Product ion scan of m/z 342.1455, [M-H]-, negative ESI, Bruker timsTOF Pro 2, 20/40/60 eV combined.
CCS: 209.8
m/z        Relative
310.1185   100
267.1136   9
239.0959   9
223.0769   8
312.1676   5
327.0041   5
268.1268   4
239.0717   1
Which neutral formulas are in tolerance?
C18H21N3O4 (-1.3 ppm), C11H21N9O2S (-3.3 ppm), C18H24ClF2NO (+3.9 ppm), C11H21ClF3N7 (+8.4 ppm); 52 CHNOPSFCl formulas within 10 ppm
Which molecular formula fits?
C18H21N3O4
Major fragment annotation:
310.1185 C17H16N3O3-, 267.1136 C16H15N2O2-, 239.0959 C15H13NO2-
Which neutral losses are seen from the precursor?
CH4O (methanol) to 310.1185
Proposed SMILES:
COC(=O)NC1(C(=O)Nc2cccc(-c3ncc(C)o3)c2)CCCC1
Annotated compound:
methyl N-(1-{[3-(5-methyl-1,3-oxazol-2-yl)phenyl]carbamoyl}cyclopentyl)carbamate
